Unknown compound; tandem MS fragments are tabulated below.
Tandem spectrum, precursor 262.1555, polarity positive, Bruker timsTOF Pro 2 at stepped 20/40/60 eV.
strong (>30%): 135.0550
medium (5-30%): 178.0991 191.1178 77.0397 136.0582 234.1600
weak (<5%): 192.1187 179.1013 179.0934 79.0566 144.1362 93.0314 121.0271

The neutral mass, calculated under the [M+H-NH3]+ assumption, is 262.1555 + 16.0193 = 278.1748 Da.
The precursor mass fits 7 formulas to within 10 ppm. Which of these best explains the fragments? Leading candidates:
C14H22N4O2 +1.8 ppm, 84%
C11H23FN4O3 -2.3 ppm, 19%
C12H27N2O3P -4.2 ppm, 11%
C9H23ClN8 +4.9 ppm, 70%
Discriminating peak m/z 234.1600: C14H22N4O2 explains as C13H20N3O+; C9H23ClN8 has no candidate.
Record: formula C14H22N4O2; mass accuracy +1.8 ppm; RDBE 6; chosen by fragment support.
Consistent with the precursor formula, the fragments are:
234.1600 C13H20N3O+, loss of carbon monoxide (CO)
191.1178 C11H15N2O+, loss of C3H5NO
178.0991 C9H12N3O+, loss of C5H8O
135.0550 C7H7N2O+, loss of C7H13NO
Structural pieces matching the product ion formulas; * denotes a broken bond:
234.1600 *C(C)NC(=O)c1cc(C2CC2)nn1C(C)(C)C
191.1178 *C(=O)c1cc(C2CC2)nn1C(C)(C)C
178.0991 *C(C)NC(=O)c1cc(C2CC2)nn1*
135.0550 *C(=O)c1cc(C2CC2)nn1*
Answer: C14H22N4O2, CC(NC(=O)c1cc(C2CC2)nn1C(C)(C)C)C(N)=O
